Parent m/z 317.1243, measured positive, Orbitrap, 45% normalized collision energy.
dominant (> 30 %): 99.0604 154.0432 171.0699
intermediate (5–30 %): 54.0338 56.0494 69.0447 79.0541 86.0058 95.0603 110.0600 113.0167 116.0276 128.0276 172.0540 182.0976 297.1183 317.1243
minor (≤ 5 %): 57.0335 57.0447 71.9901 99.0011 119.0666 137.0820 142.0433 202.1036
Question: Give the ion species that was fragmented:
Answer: [M+H]+
Question: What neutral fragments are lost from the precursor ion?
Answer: FH (hydrogen fluoride) to 297.1183
Question: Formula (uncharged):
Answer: C13H18F2N4OS
Question: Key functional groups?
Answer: amide; aniline nitrogen
Question: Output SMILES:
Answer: Cc1nnc(N2CC(NC(=O)C3CCC(F)(F)CC3)C2)s1
